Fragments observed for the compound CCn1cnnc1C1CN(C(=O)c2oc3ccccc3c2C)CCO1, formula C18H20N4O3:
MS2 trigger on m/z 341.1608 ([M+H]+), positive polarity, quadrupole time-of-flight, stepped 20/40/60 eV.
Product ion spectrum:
INTENSE, > 30 %: 159.0446 [C10H7O2+], 341.1615 [C18H21N4O3+]
MODERATE, 5–30 %: 103.0546 [C8H7+], 209.1036 [C9H13N4O2+], 181.0725 [C7H9N4O2+], 77.0386 [C6H5+], 244.0968 [C14H14NO3+]
FAINT, ≤ 5 %: 131.0495 [C9H7O+], 115.0545 [C9H7+], 158.0613 [C10H8NO+]
Collision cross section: 179.3
